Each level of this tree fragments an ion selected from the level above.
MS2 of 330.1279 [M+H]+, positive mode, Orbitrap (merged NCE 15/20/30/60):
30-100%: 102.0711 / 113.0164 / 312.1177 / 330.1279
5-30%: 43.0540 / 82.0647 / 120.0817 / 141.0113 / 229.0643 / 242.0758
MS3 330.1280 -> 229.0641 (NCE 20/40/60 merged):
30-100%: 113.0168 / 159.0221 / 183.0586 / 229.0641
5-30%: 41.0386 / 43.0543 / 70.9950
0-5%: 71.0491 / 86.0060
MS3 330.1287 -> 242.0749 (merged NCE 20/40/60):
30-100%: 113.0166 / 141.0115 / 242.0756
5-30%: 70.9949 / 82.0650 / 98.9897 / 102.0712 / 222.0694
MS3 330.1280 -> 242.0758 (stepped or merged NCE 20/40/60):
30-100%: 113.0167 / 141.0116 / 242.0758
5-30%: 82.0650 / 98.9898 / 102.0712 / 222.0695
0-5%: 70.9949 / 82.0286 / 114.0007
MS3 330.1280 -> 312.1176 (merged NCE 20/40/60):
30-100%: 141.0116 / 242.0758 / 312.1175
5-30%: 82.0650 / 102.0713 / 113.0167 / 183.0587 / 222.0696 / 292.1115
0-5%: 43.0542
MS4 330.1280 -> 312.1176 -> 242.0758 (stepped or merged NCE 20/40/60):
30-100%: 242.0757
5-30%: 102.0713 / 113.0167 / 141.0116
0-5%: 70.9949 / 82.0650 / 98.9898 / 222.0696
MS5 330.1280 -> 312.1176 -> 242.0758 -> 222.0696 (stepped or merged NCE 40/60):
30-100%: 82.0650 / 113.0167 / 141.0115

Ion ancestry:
C14H21FN3O3S+ -(CH9FO3)-> C13H12N3S+
C14H21FN3O3S+ -(C4H8O2)-> C10H13FN3OS+
C14H21FN3O3S+ -(H2O)-> C14H19FN3O2S+ -(C4H6O)-> C10H13FN3OS+ -(FH)-> C10H12N3OS+
{"formula": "C14H20FN3O3S", "smiles": "CC(C)C(=O)Nc1nc(CC(=O)N2CC(F)CC2CO)cs1"}
